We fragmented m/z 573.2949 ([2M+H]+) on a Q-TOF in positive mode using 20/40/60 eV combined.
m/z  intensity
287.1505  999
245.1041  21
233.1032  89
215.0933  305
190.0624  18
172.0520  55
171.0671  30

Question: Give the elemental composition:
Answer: C15H18N4O2
Question: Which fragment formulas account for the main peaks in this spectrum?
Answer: 287.1505 C15H19N4O2+; 233.1032 C11H13N4O2+; 215.0933 C11H11N4O+
Question: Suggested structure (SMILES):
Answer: CC1CCOCCN1C(=O)c1ncn(-c2ccccc2)n1
